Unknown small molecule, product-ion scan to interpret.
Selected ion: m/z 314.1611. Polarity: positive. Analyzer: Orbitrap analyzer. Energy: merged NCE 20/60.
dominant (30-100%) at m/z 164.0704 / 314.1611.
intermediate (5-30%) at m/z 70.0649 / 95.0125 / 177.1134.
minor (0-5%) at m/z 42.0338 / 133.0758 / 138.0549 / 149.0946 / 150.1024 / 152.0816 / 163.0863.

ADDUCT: [M+H]+
FORMULA: C16H19N5O2
SMILES: CC1CN=C2C=C(N3CCN(C(=O)c4ccco4)CC3)N=CN21
NAME: 1-(FURAN-2-CARBONYL)-4-{3-METHYL-2H,3H-IMIDAZO[1,2-C]PYRIMIDIN-7-YL}PIPERAZINE
